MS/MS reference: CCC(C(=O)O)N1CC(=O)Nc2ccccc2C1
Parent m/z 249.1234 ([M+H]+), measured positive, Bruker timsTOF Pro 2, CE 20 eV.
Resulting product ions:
peaks = {106.0656: 100, 203.1182: 7, 146.0968: 5, 175.1233: 5, 134.0602: 3, 116.0708: 2}
CCS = 154.9
